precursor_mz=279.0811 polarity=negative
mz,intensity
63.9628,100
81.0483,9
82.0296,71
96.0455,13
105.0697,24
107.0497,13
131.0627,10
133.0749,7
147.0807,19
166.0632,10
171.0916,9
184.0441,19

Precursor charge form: [M-H]-. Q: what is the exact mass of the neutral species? 280.0882. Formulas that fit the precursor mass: C7H15F3N2O6 (+0.6 ppm), C13H16N2O3S (+0.8 ppm), C10H14F2N2O5 (+4.6 ppm), C13H19ClF2S (+7.0 ppm); 35 CHNOPSFCl formulas within 10 ppm. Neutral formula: C13H16N2O3S. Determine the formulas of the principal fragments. 184.0441 C8H10NO2S-; 105.0697 C8H9-; 96.0455 C5H6NO-; 82.0296 C4H4NO-; 63.9628 O2S-. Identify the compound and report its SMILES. c1(CS(=O)(=O)NCc2ccc(C)cc2)cc(C)on1. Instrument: Bruker timsTOF Pro 2. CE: 40 eV. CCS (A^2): 168.1.
